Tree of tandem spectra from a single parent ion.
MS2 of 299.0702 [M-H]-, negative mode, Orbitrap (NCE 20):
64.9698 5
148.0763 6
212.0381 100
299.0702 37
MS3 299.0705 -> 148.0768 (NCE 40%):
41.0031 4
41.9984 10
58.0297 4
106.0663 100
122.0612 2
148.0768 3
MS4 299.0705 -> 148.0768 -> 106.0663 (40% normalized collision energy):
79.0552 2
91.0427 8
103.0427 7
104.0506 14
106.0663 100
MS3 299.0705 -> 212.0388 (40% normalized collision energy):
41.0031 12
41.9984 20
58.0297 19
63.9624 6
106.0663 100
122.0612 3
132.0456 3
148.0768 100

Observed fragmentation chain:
C12H15N2O5S- -(C3H5NO4S)-> C9H10NO- -(C2H2O)-> C7H8N-
C12H15N2O5S- -(C3H5NO2)-> C9H10NO3S-
1. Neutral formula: C12H16N2O5S
2. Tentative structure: CC(=O)Nc1ccc(C)c(S(=O)(=O)N(C)CC(=O)O)c1
